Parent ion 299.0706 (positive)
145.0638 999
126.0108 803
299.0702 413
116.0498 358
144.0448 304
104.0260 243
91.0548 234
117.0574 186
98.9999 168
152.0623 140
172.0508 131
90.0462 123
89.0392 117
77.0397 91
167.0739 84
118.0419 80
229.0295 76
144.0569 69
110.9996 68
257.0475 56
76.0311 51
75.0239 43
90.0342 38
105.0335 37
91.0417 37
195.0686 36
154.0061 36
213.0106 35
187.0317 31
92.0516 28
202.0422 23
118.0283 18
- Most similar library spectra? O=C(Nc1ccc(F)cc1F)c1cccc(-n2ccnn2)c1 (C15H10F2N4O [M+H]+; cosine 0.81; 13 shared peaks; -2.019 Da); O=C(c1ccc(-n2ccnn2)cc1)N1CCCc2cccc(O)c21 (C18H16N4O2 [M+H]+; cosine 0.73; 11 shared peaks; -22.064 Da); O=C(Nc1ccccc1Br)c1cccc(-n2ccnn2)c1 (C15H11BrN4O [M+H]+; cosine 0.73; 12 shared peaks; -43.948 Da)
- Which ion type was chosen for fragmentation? [M+H]+
- Which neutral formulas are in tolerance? C15H11ClN4O (+4.0 ppm), C8H8ClFN10 (+9.2 ppm), C9H10N6O6 (-9.6 ppm); 62 CHNOPSFCl formulas within 10 ppm
- Which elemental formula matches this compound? C15H11ClN4O
- Assign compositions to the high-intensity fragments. 172.0508 C9H6N3O+, 167.0739 C12H9N+, 126.0108 C6H5ClN+, 89.0392 C7H5+, 77.0397 C6H5+
- Structure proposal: n1nccn1-c1ccc(C(=O)Nc2ccc(Cl)cc2)cc1
- Instrument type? Bruker timsTOF Pro 2
- CE: 40 eV
- CCS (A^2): 181.2
